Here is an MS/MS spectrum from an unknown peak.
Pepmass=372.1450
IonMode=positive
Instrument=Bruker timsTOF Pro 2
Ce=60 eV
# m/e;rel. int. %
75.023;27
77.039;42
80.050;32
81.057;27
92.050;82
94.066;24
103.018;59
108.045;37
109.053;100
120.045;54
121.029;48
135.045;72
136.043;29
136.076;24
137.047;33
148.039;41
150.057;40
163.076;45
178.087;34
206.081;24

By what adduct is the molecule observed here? [M+H]+
Molecular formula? C20H21NO6
Q: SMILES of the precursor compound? CCOC(=O)c1ccc(OCC(=O)Nc2ccc3c(c2)OCCCO3)cc1
